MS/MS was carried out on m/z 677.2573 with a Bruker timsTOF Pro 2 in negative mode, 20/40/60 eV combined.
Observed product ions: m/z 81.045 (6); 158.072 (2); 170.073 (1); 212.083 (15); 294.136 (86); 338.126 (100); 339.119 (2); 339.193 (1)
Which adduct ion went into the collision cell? [2M-H]-. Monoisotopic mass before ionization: 339.1331. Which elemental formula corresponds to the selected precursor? C34H33N10O6-. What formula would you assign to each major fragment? 338.126 C17H16N5O3-, 294.136 C16H16N5O-, 212.083 C12H10N3O-, 81.045 C4H5N2-. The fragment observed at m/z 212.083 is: C12H10N3O-. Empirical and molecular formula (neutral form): C17H17N5O3. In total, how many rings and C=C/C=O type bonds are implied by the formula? 12. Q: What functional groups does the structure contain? carboxylic acid; amide; benzene ring; pyrazole. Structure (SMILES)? Cc1cnn(CCC(=O)Nc2cccc(-n3ccc(C(=O)O)n3)c2)c1. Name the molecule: 1-{3-[3-(4-methyl-1H-pyrazol-1-yl)propanamido]phenyl}-1H-pyrazole-3-carboxylic acid.
